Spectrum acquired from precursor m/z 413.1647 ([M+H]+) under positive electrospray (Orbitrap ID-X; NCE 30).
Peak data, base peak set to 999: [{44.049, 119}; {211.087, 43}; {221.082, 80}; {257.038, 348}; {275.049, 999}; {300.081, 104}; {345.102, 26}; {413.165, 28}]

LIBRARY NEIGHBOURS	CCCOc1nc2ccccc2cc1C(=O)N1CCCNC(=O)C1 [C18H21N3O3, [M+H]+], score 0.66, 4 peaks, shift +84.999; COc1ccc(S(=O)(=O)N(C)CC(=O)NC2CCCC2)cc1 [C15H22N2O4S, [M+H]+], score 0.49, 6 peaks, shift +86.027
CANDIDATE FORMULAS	C21H24N4O3S (+1.2 ppm), C16H28O12 (-1.6 ppm), C16H30ClF4O3P (+4.1 ppm); 84 CHNOPSFCl formulas within 5 ppm
FORMULA	C21H24N4O3S
FRAGMENTS	300.081 C15H14N3O2S+; 257.038 C13H9N2O2S+; 44.049 C2H6N+
RDBE	12
CLASS	Phenylbenzimidazoles
SMILES	CN(CC(=O)NC1CCCC1)S(=O)(=O)c1ccc2nc(-c3ccccc3)[nH]c2c1
NAME	N-CYCLOPENTYL-2-(N-METHYL2-PHENYL-1H-1,3-BENZODIAZOLE-5-SULFONAMIDO)ACETAMIDE
